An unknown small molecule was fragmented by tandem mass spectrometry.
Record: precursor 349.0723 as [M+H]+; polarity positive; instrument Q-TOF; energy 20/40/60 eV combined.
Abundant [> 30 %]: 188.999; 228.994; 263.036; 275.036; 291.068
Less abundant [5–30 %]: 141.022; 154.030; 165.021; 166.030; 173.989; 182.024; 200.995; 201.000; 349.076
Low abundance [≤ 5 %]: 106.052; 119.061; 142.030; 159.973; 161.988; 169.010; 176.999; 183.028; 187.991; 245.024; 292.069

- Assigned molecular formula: C14H18Cl2N2O4
- What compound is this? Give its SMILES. CCOCC(=O)Nc1cc(Cl)c(NC(=O)COCC)c(Cl)c1
